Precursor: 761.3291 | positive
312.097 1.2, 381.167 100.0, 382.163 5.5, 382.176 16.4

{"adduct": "[2M+H]+", "formula": "C19H20N6O3", "fragments": "381.167 C19H21N6O3+", "instrument": "Bruker timsTOF Pro 2", "collision_energy": "20 eV", "ccs": "274.4"}
